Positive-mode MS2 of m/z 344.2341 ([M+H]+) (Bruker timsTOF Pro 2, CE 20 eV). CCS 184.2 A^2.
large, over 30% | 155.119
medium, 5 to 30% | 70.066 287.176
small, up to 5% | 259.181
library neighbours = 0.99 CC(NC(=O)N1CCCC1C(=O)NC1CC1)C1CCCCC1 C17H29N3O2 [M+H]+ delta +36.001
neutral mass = 343.2260
formula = C20H29N3O2
fragments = 287.176 C17H23N2O2+, 155.119 C8H15N2O+, 70.066 C4H8N+
diagnostic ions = 70.066 = pyrrolinium (proline/pyrrolidine immonium)
rdbe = 8
smiles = Cc1ccc(CC(C)NC(=O)N2CCCC2C(=O)NC2CC2)c(C)c1
